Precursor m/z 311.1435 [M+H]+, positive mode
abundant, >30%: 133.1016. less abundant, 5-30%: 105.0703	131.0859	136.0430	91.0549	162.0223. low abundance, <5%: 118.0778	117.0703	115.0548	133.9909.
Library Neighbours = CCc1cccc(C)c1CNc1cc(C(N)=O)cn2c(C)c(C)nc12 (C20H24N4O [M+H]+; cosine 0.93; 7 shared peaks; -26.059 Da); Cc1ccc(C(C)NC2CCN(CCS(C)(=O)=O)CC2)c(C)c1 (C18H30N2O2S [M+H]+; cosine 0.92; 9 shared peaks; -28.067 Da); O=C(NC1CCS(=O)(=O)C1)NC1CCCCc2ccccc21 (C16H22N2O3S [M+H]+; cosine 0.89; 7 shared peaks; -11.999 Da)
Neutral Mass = 310.1351
Formula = C15H22N2O3S
Precursor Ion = C15H23N2O3S+
Fragments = 133.1016 C10H13+, 131.0859 C10H11+, 105.0703 C8H9+
Diagnostic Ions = 91.0549 = benzyl/tropylium
Groups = sulfone, urea, benzene ring
Smiles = Cc1ccc(C)c(C(C)NC(=O)N2CCS(=O)(=O)CC2)c1
Instrument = Bruker timsTOF Pro 2
Collision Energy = 40 eV
Ccs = 176.3
